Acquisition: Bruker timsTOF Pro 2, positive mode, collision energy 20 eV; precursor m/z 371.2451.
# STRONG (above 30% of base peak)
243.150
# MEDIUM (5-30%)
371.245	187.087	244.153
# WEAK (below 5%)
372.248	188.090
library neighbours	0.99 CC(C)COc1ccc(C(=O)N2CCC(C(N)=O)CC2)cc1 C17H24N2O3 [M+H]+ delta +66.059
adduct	[M+H]+
candidate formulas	C21H30N4O2 (+2.6 ppm), C18H36F2O3S (+6.8 ppm), C14H35FN6S2 (+8.0 ppm); 36 CHNOPSFCl formulas within 10 ppm
formula	C21H30N4O2
fragments	243.150 C15H19N2O+, 187.087 C11H11N2O+
rdbe	9
smiles	COc1cccc(-c2nn(C(C)(C)C)cc2CN2CCC(CC(N)=O)C2)c1
name	2-(1-{[1-tert-butyl-3-(3-methoxyphenyl)-1H-pyrazol-4-yl]methyl}pyrrolidin-3-yl)acetamide
